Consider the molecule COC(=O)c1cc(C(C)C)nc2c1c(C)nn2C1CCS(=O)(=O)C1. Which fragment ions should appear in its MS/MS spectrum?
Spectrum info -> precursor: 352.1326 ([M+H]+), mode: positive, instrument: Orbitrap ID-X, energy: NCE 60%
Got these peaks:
55.0542  0.02 = C4H7+ | 119.0159  0.26 = C4H7O2S+ | 174.1025  0.03 = C10H12N3+ | 175.1103  0.02 = C10H13N3+ | 190.0860  0.02 | 191.0939  0.05 | 192.0765  0.05 = C9H10N3O2+ | 206.1178  0.02 | 218.0923  0.13 = C11H12N3O2+ | 219.1000  0.32 = C11H13N3O2+ | 234.1235  1.00 = C12H16N3O2+ | 260.1390  0.06 = C14H18N3O2+
